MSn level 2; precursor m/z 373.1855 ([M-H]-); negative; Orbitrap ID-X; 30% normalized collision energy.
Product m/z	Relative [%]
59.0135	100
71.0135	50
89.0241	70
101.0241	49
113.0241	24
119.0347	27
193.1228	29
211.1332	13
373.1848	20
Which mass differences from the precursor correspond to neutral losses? C6H12O6 (a hexose) to 193.1228. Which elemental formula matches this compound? C18H30O8. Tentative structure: CCC=CCC1C(CC(=O)O)CCC1OC1OC(CO)C(O)C(O)C1O.
